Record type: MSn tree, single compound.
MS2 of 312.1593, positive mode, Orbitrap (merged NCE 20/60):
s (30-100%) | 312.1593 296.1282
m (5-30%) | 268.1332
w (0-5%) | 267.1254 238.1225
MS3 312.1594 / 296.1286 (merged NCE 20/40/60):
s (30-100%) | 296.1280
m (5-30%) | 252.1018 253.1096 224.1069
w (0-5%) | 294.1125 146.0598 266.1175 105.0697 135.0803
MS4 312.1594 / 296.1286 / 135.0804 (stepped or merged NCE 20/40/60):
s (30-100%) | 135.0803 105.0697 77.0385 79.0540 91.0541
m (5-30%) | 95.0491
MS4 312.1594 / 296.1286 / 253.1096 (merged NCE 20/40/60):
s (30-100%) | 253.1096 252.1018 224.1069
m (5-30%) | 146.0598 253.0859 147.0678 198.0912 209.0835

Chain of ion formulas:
C19H22NO3+, minus CH4 gives C18H18NO3+, minus C9H7NO2 gives C9H11O+
C19H22NO3+, minus CH4 gives C18H18NO3+, minus C2H3O gives C16H15NO2+
The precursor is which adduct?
[M+H]+
What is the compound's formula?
C19H21NO3
Which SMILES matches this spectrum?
COc1ccc2c(c1)CCN=C2Cc1ccc(OC)c(OC)c1
